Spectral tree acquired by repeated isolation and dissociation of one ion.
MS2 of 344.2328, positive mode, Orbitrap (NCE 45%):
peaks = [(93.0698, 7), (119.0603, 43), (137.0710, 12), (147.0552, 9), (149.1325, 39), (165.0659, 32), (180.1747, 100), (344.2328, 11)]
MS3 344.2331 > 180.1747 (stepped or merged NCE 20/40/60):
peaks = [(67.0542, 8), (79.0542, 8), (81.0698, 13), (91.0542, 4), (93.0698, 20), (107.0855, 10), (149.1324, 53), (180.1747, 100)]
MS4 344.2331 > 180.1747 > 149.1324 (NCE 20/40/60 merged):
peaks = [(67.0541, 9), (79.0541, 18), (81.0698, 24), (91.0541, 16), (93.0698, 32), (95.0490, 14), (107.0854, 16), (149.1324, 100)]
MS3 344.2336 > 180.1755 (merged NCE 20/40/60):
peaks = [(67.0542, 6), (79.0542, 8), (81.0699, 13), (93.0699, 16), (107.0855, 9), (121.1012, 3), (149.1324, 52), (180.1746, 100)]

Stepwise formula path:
C20H30N3O2+ -(C8H8N2O2)-> C12H22N+ -(CH5N)-> C11H17+
{"adduct": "[M+H]+", "formula": "C20H29N3O2", "smiles": "C1CC(c2[nH]ncc2C(=O)N(C)CC23CC4CC(CC(C4)C2)C3)CO1"}
